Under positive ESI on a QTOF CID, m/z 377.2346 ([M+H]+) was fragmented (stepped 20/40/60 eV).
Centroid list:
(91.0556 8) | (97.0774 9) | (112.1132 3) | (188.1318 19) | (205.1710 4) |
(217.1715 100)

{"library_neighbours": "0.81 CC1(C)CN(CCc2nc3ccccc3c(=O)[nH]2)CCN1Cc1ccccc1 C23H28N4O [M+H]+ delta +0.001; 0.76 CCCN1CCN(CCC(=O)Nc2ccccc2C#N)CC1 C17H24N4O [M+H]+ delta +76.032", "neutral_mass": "376.2263", "formula": "C23H28N4O", "smiles": "CCC1CN(CCc2nc3ccccc3c(=O)[nH]2)CCN1Cc1ccccc1"}
